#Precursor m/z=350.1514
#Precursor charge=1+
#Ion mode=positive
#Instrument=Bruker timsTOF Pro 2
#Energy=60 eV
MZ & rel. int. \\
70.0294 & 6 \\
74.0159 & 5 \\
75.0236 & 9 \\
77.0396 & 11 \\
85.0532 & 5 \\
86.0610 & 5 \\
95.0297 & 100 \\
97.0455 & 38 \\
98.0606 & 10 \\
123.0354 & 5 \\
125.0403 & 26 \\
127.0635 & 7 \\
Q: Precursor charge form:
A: [M+H]+
Q: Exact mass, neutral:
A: 349.1438
Q: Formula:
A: C17H20FN3O4
Q: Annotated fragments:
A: 125.0403 C7H6FO+, 97.0455 C6H6F+, 95.0297 C6H4F+
Q: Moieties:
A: amide; benzene ring; morpholine; aryl fluoride
Q: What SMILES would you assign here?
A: CC(C)c1nnc(C2COCCN2C(=O)COc2ccc(F)cc2)o1
